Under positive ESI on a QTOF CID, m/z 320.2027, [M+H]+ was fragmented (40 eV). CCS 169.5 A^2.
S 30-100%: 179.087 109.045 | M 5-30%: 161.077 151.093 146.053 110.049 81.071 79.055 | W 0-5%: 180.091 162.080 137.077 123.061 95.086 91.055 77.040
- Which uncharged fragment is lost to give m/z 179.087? C8H15NO
- Molecular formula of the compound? C19H26FNO2
- What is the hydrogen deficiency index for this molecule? 7
- Structural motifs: amide; benzene ring; aryl fluoride
- Compound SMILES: C1(CC=C)(NC(=O)CC(C)Cc2cccc(F)c2)CCOCC1
